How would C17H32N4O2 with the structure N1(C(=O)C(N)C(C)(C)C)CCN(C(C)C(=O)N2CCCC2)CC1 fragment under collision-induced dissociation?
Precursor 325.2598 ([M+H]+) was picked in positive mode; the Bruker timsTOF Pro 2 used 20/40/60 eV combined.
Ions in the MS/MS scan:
(84.0815) 5
(86.0971) 28
(113.1080) 80
(212.1769) 64
(226.1916) 35
(325.2605) 100
